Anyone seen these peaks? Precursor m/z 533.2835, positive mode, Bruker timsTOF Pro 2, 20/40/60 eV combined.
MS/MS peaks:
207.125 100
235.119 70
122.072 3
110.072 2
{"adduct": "[2M+H]+", "neutral_mass": "266.1379", "formula": "C12H18N4O3", "groups": "amide; methoxy; pyrazole", "smiles": "c1nn(C)cc1C(OC)C(=O)N1CC(C(=O)NC)C1", "name": "1-[2-methoxy-2-(1-methyl-1H-pyrazol-4-yl)acetyl]-N-methylazetidine-3-carboxamide"}
